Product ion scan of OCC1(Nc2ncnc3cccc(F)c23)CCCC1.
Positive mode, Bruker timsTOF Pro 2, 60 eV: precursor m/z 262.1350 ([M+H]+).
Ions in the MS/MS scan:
147.0359 [100] "C8H4FN2+"
127.0296 [38] "C8H3N2+"
164.0629 [28] "C8H7FN3+"
155.0361 [24]
120.0250 [23]
100.0187 [22]
148.0336 [16]
137.0517 [10]
117.0451 [7]
90.0340 [6]
110.0407 [5]
99.0105 [3]
